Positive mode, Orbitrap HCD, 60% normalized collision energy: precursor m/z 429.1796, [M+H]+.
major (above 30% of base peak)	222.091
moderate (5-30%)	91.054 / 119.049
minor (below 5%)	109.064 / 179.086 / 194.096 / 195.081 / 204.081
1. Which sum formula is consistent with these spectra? C26H24N2O4
2. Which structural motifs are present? ester; amide; lactam; methoxy; benzene ring
3. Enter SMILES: COC(=O)C(Cc1ccccc1)NC(=O)C(c1ccccc1)N1Cc2ccccc2C1=O
